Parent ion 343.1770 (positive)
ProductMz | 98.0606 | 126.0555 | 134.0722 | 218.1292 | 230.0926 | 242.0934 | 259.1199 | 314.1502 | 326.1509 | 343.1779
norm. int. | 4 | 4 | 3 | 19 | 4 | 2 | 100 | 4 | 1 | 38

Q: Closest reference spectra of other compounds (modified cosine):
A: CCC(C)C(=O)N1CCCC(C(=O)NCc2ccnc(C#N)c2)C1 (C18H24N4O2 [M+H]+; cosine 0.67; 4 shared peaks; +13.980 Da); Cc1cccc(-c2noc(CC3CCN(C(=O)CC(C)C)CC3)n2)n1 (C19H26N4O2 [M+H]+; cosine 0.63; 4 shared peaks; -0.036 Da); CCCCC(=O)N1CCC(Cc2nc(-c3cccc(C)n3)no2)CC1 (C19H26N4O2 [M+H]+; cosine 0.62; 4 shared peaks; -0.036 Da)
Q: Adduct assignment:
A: [M+H]+
Q: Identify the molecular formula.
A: C18H22N4O3
Q: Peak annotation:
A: 259.1199 C13H15N4O2+; 218.1292 C12H16N3O+; 126.0555 C6H8NO2+
Q: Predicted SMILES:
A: c1cc(-c2noc(C(C)(C)C)n2)ccc1NC(=O)C1CCC(=O)NC1
Q: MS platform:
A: Bruker timsTOF Pro 2
Q: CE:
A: 20 eV
Q: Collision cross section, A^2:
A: 202.4
